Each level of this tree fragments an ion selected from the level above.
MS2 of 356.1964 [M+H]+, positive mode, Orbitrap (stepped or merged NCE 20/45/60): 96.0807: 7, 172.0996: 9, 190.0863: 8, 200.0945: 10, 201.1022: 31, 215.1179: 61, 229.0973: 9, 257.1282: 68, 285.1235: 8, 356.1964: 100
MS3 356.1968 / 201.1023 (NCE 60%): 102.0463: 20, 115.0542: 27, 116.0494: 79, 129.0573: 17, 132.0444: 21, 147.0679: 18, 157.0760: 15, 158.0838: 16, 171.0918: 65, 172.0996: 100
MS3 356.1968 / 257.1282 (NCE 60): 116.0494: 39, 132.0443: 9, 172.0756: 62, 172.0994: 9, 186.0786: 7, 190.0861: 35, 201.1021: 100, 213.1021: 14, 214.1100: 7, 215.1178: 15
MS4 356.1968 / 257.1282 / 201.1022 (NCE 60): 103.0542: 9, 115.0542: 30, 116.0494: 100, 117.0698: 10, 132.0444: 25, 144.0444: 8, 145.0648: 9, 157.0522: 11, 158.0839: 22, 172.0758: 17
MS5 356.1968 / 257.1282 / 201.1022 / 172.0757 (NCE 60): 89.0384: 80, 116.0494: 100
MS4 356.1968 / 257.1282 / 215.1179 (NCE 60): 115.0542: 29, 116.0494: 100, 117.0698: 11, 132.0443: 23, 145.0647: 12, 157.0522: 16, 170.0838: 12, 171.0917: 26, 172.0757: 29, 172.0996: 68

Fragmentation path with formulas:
C20H26N3O3+, minus C8H13NO2 gives C12H13N2O+
C20H26N3O3+, minus C5H9NO gives C15H17N2O2+, minus C3H4O gives C12H13N2O+, minus CH3N gives C11H10NO+
C20H26N3O3+, minus C5H9NO gives C15H17N2O2+, minus C2H2O gives C13H15N2O+
Give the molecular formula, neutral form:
C20H25N3O3
Structure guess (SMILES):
COc1ccc2c(C)cc(N3CCOC(C(=O)N4CCCC4)C3)nc2c1
State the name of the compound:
7-methoxy-4-methyl-2-[2-(pyrrolidine-1-carbonyl)morpholin-4-yl]quinoline
